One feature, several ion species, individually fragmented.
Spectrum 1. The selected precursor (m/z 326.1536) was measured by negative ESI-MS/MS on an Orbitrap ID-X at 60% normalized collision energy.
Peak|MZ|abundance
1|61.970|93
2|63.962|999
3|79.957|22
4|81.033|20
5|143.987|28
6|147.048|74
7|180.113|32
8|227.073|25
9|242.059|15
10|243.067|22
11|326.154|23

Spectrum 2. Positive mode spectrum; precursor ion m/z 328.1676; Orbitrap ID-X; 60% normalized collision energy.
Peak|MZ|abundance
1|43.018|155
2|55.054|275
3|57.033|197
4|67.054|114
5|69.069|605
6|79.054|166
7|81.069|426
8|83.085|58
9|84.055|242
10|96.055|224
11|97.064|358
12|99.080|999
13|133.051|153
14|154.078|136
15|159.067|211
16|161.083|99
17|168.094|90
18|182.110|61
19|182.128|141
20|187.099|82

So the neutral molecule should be 327.1609 from 326.1536 as [M-H]-; 327.1603 from 328.1676 as [M+H]+.
1. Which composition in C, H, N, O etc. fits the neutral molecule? C15H25N3O3S
2. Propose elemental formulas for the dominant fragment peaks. from the [M+H]+ precursor, 99.080 C6H11O+, 97.064 C6H9O+, 81.069 C6H9+, 69.069 C5H9+, 55.054 C4H7+
3. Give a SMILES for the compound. O=S(=O)(Nc1cnn(CC2CCOCC2)c1)C1CCCCC1
